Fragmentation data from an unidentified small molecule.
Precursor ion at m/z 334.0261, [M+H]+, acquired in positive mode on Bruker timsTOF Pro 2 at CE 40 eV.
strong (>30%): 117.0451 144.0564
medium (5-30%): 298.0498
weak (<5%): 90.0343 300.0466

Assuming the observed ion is [M+H]+, M is 334.0261 - 1.0073 = 333.0188 Da.
Accurate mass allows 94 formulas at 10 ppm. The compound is C14H9Cl2N5O (+1.2 ppm, 12 rings plus double bonds).
Explained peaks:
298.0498 C14H9ClN5O+, loss of hydrogen chloride (ClH)
144.0564 C8H6N3+, loss of C6H4Cl2N2O
90.0343 C6H4N+, loss of C8H6Cl2N4O
Product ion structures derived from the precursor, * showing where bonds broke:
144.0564 *c1cccc(-n2cccn2)n1
The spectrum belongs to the C14H9Cl2N5O compound O=C(Nc1cncc(Cl)c1Cl)c1cccc(-n2cccn2)n1.
